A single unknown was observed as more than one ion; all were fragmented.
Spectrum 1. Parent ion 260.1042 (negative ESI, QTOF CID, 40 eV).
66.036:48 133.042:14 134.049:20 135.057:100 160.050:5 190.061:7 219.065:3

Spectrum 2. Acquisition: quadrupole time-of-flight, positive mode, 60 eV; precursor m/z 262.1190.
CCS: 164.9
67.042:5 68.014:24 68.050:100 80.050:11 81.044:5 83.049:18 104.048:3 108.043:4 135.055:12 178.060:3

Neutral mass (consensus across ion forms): 261.1115 from 260.1042 as [M-H]-, 261.1117 from 262.1190 as [M+H]+
formula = C13H15N3O3
fragments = from the [M+H]+ precursor, 135.055 C7H7N2O+; 83.049 C5H7O+; 80.050 C5H6N+; 68.050 C4H6N+; 68.014 C3H2NO+
smiles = C=C1COCC1NC(=O)c1cc(=O)[nH]c(C2CC2)n1
